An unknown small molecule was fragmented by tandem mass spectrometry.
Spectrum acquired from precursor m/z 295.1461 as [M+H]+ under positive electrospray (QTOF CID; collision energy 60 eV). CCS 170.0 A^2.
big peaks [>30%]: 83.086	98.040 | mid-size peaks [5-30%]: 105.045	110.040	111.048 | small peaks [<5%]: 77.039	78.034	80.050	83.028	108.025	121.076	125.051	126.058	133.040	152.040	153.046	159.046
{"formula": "C15H19FN2O3", "smiles": "COC(=O)Nc1cc(NC(=O)C2(C)CCCC2)ccc1F"}
